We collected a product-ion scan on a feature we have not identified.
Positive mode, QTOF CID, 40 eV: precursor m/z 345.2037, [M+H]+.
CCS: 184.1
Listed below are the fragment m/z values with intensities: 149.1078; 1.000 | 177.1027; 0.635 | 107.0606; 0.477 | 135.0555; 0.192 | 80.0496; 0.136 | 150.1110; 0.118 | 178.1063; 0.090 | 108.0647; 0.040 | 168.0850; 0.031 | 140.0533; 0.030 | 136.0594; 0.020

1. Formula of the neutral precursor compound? C17H24N6O2
2. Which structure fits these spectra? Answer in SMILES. CCCn1ncc(C(=O)N2CCCC(c3nc(=O)[nH][nH]3)C2)c1C1CC1
